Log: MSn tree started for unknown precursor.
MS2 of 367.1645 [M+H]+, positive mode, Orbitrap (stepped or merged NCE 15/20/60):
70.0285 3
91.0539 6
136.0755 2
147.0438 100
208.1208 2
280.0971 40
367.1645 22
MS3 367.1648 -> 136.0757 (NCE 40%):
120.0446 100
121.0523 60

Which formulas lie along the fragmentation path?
C21H23N2O4+ -(C13H13NO3)-> C8H10NO+
Q: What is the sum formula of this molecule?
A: C21H22N2O4
Q: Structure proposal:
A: Cc1c(NC(=O)c2ccc3c(c2)CCO3)cccc1C(=O)N1CCOCC1
